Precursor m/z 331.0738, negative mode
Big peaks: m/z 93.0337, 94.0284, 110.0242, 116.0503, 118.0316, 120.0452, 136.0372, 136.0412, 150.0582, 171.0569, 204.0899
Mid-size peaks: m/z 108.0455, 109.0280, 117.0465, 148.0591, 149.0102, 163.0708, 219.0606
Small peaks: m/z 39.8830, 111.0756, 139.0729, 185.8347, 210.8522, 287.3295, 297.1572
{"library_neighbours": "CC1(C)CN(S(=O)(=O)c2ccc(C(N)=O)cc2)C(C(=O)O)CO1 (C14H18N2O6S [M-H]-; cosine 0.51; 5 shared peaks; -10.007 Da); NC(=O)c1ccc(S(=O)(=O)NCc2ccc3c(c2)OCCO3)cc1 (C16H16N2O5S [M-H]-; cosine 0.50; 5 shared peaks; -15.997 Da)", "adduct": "[M-H]-", "candidate_formulas": "C16H13FN2O5 (+0.7 ppm), C7H15F3N8S2 (-0.7 ppm), C11H14ClF5N4 (-4.9 ppm), C13H13N6O3P (+7.2 ppm), C16H14ClFN4O (-8.9 ppm); 92 CHNOPSFCl formulas within 10 ppm", "formula": "C16H13FN2O5", "smiles": "O=C(O)c1ccc(C(=O)NC2CCN(c3ccccc3F)C2=O)o1", "instrument": "Bruker timsTOF Pro 2", "collision_energy": "40 eV", "ccs": "184.6"}
